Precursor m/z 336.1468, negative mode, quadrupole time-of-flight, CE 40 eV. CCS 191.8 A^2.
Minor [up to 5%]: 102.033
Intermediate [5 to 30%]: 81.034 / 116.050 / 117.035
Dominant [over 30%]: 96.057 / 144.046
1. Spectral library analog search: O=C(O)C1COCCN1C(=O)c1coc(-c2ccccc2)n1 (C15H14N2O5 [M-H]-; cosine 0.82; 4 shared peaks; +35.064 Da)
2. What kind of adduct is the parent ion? [M-H]-
3. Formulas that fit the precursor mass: C10H21ClFN9O (-0.3 ppm), C18H19N5O2 (+0.6 ppm), C13H19F4N5O (+4.5 ppm), C13H25FN3O4P (-7.7 ppm), C8H22F3N7O2S (+9.8 ppm); 37 CHNOPSFCl formulas within 10 ppm
4. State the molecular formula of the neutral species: C18H19N5O2
5. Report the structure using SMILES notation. CCc1nc2n(n1)CCCC2NC(=O)c1cnc(-c2ccccc2)o1
